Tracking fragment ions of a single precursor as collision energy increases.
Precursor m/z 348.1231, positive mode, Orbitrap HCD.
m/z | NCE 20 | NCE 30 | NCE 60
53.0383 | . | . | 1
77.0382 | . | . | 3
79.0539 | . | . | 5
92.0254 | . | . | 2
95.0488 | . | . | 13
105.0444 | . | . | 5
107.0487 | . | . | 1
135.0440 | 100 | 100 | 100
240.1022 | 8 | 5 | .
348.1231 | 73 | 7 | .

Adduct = [M+H]+
Fragments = 135.0440 C8H7O2+; 95.0488 C6H7O+
Formula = C21H17NO4
Smiles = c1cc2c(cc1NC(=O)c1ccccc1OC)COc1ccccc1O2
